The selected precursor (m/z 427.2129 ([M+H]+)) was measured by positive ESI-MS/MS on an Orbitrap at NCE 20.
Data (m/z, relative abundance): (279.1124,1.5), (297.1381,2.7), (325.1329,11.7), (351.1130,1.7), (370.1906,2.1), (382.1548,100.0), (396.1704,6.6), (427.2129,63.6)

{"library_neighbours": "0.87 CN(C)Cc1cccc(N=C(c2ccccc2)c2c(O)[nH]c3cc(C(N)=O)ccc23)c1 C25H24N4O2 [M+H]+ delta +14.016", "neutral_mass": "426.2056", "formula": "C26H26N4O2", "fragments": "396.1704 C25H22N3O2+; 382.1548 C24H20N3O2+; 325.1329 C22H17N2O+", "class": "Indolecarboxylic acids and derivatives", "groups": "amide; tertiary amine; benzene ring; indole", "smiles": "CNC(=O)c1ccc2c(C(=Nc3cccc(CN(C)C)c3)c3ccccc3)c(O)[nH]c2c1", "name": "MEK inhibitor"}
